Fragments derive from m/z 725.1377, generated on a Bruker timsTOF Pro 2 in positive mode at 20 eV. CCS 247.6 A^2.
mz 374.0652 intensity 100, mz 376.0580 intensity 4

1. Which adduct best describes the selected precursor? [2M+Na]+
2. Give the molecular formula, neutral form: C14H16F3NO4S
